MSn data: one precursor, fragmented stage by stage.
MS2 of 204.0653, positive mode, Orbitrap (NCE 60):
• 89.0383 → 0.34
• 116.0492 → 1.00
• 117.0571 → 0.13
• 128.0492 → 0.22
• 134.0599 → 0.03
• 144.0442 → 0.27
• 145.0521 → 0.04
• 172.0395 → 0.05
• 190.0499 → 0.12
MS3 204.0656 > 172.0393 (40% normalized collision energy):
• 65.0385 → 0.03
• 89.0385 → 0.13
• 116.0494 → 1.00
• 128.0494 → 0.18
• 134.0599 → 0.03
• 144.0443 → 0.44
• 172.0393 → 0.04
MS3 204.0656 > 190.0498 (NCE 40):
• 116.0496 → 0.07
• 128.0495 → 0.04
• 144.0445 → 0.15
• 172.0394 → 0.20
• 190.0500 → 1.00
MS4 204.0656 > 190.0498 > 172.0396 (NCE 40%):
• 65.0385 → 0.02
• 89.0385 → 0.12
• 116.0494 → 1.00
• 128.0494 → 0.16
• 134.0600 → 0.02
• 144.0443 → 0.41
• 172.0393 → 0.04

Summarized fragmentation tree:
C11H10NO3+ -(CH4O)-> C10H6NO2+
C11H10NO3+ -(CH2)-> C10H8NO3+ -(H2O)-> C10H6NO2+
Adduct	[M+H]+
Formula	C11H9NO3
Smiles	COc1c(C(=O)O)cnc2ccccc12
